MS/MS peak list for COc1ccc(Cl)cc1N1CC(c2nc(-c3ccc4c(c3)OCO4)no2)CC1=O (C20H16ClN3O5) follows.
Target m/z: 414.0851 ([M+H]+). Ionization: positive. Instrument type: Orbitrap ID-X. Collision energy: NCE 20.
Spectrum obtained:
high: 170.0367 [C8H9ClNO+]	224.0474 [C11H11ClNO2+]
mid: 252.0422	414.0852 [C20H17ClN3O5+]	196.0523 [C10H11ClNO+]	163.0501 [C8H7N2O2+]
low: 245.0560 [C12H9N2O4+]	270.0528	250.0264
